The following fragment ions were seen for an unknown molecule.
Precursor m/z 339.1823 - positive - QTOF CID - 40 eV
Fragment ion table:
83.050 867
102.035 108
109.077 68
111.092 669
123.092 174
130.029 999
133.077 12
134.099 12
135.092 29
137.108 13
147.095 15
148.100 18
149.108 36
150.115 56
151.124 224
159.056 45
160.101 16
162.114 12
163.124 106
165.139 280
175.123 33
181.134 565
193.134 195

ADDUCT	[M+H]+
FORMULA	C19H22N4O2
GROUPS	amide, nitrile, benzene ring, pyrazole
SMILES	Cc1nn(C)c(C)c1C1OCCC1CNC(=O)c1cccc(C#N)c1
